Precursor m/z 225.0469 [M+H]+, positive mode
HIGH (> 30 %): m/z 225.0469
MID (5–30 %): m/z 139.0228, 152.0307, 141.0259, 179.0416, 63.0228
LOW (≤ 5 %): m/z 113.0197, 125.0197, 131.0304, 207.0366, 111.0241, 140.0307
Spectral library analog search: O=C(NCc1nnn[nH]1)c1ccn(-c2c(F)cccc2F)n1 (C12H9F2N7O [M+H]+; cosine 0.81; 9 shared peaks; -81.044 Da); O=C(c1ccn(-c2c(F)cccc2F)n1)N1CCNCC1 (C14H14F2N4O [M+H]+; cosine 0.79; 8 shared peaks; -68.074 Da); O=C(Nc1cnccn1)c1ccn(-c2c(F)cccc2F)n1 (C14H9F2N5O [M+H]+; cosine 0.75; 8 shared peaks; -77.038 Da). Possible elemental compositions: C10H6F2N2O2 (-0.5 ppm), C11H10FO2P (-2.8 ppm), C5H7ClF2N6 (+3.3 ppm), C13H5FN2O (+4.6 ppm); 8 CHNOPSFCl formulas within 5 ppm. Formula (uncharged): C10H6F2N2O2. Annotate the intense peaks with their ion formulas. 207.0366 C10H5F2N2O+, 179.0416 C9H5F2N2+, 113.0197 C6H3F2+. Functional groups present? carboxylic acid; benzene ring; pyrazole; aryl fluoride. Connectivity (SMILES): O=C(O)c1ccn(-c2c(F)cccc2F)n1. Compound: 1-(2,6-difluorophenyl)-1H-pyrazole-3-carboxylic acid. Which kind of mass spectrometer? Orbitrap ID-X. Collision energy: stepped or merged NCE 20/60.
